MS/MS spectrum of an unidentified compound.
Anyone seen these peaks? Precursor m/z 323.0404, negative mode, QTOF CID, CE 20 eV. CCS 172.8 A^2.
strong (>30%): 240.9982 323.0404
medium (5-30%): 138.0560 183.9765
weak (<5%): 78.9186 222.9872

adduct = [M-H]-
neutral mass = 324.0473
precursor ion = C14H16BrN2O2-
fragments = 240.9982 C9H10BrN2O-; 183.9765 C7H7BrN-; 138.0560 C7H8NO2-
diagnostic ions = 78.9186 = bromide
formula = C14H17BrN2O2
rdbe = 7
groups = amide; benzene ring; aryl bromide
smiles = C(CC=C)C(=O)NCC(=O)Nc1ccc(Br)cc1C
